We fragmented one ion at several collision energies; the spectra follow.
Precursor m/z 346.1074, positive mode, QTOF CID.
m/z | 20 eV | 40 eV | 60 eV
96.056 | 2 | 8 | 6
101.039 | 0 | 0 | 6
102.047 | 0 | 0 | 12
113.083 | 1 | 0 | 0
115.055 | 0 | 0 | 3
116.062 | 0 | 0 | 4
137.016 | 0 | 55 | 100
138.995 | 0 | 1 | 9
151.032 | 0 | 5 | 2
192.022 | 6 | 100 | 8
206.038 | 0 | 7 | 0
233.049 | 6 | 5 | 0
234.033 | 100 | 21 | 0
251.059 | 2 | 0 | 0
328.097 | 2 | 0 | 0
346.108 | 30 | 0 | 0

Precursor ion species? [M+H]+. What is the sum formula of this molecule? C16H16ClN5O2. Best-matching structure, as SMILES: CC(NC(=O)CCc1ncc(-c2ccc(Cl)cc2)o1)c1nc[nH]n1.
